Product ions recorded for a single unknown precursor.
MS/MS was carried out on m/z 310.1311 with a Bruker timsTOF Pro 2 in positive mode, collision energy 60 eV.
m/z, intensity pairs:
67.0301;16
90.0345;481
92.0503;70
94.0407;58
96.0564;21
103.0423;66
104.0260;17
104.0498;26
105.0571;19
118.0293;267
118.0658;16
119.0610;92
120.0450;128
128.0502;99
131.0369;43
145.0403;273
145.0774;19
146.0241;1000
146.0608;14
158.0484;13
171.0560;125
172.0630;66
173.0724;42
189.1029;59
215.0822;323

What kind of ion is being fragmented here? [M+H]+. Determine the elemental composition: C16H15N5O2. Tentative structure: Cc1nc(-c2ccc(NC(=O)c3nccnc3N)cc2)oc1C.
